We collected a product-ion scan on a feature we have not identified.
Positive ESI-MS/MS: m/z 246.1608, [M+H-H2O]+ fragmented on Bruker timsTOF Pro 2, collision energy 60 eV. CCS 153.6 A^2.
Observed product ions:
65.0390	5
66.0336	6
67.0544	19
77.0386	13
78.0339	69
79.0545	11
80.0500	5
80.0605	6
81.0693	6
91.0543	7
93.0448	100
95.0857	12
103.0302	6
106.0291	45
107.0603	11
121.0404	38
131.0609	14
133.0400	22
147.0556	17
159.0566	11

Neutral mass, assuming [M+H-H2O]+: 246.1608 + 17.0033 = 263.1641 Da.
7 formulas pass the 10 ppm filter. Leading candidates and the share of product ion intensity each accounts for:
C11H22FN3O3 -1.6 ppm, 19%
C14H21N3O2 +2.7 ppm, 99%
C12H26NO3P -3.6 ppm, 36%
C13H26ClNO2 -4.3 ppm, 13%
C7H18FN9O +8.6 ppm, 75%
Flag: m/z 121.0404 has no C7H18FN9O-derived formula; C14H21N3O2 gives C6H5N2O+.
Best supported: C14H21N3O2, mass error +2.7 ppm, RDBE 6.
Top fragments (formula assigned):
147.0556 C8H7N2O+, loss of C6H13N
133.0400 C7H5N2O+, loss of C7H15N
121.0404 C6H5N2O+, loss of C8H15N
106.0291 C6H4NO+, loss of C8H16N2
93.0448 C5H5N2+, loss of C9H15NO
78.0339 C5H4N+, loss of C9H16N2O
67.0544 C5H7+, loss of C9H13N3O
The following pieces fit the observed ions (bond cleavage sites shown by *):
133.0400 *c1ncccc1C(=O)NC
106.0291 *C(=O)c1cccnc1*
93.0448 *Nc1ncccc1*
78.0339 *c1cccnc1*
All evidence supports C14H21N3O2 with the connectivity CNC(=O)c1cccnc1NCC1(O)CCCCC1.
